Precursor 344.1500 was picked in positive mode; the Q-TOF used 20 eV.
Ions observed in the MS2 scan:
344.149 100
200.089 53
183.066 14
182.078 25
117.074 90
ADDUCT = [M+H]+
FORMULA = C17H23F2NO2S
FRAGMENTS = 200.089 C10H12F2NO+, 182.078 C10H10F2N+, 117.074 C6H13S+
SMILES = CCSC(C(=O)NC1CCOC1c1ccc(F)c(F)c1)C(C)C
